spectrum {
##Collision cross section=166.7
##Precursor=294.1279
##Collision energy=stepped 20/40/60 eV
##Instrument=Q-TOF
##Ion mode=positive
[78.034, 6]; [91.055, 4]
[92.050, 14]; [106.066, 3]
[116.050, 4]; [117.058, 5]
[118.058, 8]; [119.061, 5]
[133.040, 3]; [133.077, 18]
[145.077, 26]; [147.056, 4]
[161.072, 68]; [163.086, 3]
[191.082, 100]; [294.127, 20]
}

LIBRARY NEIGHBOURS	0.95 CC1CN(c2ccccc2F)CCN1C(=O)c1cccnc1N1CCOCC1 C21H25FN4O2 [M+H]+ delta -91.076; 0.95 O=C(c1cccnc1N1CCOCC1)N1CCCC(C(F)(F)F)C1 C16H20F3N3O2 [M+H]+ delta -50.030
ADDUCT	[M+H]+
CANDIDATE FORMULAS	C12H13F2N7 (+2.0 ppm), C14H19N3O2S (+2.8 ppm), C13H24ClNO2S (-3.4 ppm), C12H21FNO4P (+4.8 ppm), C15H20NO3P (+8.7 ppm); 27 CHNOPSFCl formulas within 10 ppm
FORMULA	C14H19N3O2S
FRAGMENTS	191.082 C10H11N2O2+; 161.072 C9H9N2O+; 145.077 C9H9N2+; 133.077 C8H9N2+; 78.034 C5H4N+
SMILES	c1(N2CCOCC2)ncccc1C(=O)N1CCSCC1
